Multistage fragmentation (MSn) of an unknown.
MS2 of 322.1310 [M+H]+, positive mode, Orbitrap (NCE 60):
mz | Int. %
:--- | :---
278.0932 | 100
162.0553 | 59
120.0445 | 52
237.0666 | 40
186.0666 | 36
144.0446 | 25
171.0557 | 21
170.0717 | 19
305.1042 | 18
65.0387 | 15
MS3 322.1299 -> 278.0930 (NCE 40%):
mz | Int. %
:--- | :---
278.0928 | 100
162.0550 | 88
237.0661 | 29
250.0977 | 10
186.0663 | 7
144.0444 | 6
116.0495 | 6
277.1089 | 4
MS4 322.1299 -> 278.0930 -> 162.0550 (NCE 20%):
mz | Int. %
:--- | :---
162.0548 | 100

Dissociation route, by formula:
C17H16N5O2+ -(CH4N2)-> C16H12N3O2+
Question: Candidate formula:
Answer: C17H15N5O2
Question: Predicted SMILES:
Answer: NC(=O)c1ccccc1Nc1ccnc(Nc2cccc(O)c2)n1
